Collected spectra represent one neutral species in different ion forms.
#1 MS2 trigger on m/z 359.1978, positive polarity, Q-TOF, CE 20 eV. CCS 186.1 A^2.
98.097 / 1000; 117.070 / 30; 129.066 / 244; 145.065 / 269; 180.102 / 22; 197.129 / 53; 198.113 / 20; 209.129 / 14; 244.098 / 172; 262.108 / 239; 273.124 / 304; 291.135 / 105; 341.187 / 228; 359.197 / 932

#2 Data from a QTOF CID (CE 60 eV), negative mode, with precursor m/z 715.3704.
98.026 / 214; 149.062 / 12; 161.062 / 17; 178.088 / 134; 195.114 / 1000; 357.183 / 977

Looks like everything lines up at 358.1905 from 359.1978 as [M+H]+; 358.1888 from 715.3704 as [2M-H]- neutral.
{"formula": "C20H26N2O4", "fragments": "from the [2M-H]- precursor, 357.183 C20H25N2O4-, 195.114 C10H15N2O2-, 178.088 C10H12NO2-, 98.026 C4H4NO2-", "name": "2-benzyl-3-[(1-cyclopentyl-5-oxopyrrolidin-3-yl)formamido]propanoic acid", "smiles": "N1(C2CCCC2)CC(C(=O)NCC(Cc2ccccc2)C(=O)O)CC1=O"}
